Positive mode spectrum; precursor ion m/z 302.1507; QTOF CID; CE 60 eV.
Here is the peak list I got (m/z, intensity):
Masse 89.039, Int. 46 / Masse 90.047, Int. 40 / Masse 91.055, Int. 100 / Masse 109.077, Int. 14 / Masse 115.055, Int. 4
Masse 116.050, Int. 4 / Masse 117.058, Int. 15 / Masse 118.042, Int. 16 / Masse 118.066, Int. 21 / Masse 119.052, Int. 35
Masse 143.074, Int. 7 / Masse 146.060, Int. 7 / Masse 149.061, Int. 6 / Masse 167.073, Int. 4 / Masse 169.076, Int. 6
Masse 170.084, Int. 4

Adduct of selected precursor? [M+H]+. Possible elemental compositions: C13H20FN3O4 (-1.2 ppm), C16H19N3O3 (+2.6 ppm), C10H20N7O2P (+6.0 ppm); 30 CHNOPSFCl formulas within 10 ppm. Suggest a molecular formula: C16H19N3O3. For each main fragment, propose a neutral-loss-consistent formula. 91.055 C7H7+, 90.047 C7H6+, 89.039 C7H5+. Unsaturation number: 9. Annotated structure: COC(=O)CNC(=O)c1cccc(Cn2nc(C)cc2C)c1. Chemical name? methyl 2-({3-[(3,5-dimethyl-1H-pyrazol-1-yl)methyl]phenyl}formamido)acetate.
